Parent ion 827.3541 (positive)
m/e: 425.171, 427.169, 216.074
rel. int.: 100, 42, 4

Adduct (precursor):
[2M+Na]+
What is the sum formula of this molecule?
C21H27ClN4O2
Instrument:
Bruker timsTOF Pro 2
Which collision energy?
stepped 20/40/60 eV
Collision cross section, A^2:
281.7
